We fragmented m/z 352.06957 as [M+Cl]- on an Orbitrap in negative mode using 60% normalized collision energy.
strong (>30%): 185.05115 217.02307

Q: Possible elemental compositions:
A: C9H16N7O4P (+0.1 ppm), C18H20ClNS (-1.0 ppm), C16H16FN3OS (+1.1 ppm); 22 CHNOPSFCl formulas within 5 ppm
Q: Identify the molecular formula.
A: C16H16FN3OS
Q: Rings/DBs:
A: 10
Q: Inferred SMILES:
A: CC(C)(C)NC(=O)c1csc2nc(-c3ccc(F)cc3)cn12
